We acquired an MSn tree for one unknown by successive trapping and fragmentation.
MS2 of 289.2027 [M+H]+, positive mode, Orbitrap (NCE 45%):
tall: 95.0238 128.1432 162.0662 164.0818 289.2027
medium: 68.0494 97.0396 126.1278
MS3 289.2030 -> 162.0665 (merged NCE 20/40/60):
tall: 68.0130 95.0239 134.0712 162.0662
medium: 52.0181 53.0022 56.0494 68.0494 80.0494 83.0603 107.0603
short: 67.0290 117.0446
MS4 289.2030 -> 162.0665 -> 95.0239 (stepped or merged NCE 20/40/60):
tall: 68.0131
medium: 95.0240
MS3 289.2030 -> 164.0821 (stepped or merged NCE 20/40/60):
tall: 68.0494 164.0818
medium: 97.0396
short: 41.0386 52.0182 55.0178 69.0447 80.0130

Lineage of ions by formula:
C16H25N4O+ -(C8H17N)-> C8H8N3O+
C16H25N4O+ -(C8H15N)-> C8H10N3O+
- Which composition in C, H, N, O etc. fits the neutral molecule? C16H24N4O
- Structure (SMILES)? CCC1(C)CCN(C(=O)c2cnc(C3CC3)nc2N)CC1
